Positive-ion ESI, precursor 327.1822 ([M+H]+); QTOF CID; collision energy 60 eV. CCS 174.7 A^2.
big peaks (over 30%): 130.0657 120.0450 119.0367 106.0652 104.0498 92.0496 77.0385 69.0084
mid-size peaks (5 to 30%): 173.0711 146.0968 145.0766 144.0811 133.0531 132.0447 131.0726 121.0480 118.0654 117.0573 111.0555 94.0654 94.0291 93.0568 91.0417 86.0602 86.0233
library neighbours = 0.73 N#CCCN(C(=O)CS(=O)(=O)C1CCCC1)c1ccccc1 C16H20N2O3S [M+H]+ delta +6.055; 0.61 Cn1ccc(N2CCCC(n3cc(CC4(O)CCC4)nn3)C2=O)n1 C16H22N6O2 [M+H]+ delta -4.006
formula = C18H22N4O2
diagnostic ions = 77.0385 = phenyl
groups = amide; nitrile; benzene ring
smiles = C(=O)(CCCc1nc(C(C)C)no1)N(CCC#N)c1ccccc1
